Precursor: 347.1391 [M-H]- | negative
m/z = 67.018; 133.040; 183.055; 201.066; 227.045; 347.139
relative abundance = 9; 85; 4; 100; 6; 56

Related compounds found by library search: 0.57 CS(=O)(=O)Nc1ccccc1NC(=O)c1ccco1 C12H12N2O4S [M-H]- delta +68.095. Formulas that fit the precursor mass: C14H25FN4OS2 (+2.9 ppm), C21H20N2O3 (-2.9 ppm), C13H22ClFN6O2 (-3.7 ppm), C13H27ClF2N2O2S (+4.0 ppm), C14H20N8OS (-4.9 ppm); 33 CHNOPSFCl formulas within 5 ppm. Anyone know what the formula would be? C21H20N2O3. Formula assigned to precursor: C21H19N2O3-. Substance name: N-{2-[(2-phenylbutanoyl)amino]phenyl}-2-furamide. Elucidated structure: CCC(C(=O)Nc1ccccc1NC(=O)c1ccco1)c1ccccc1. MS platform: Orbitrap ID-X. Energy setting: stepped or merged NCE 20/30/60.
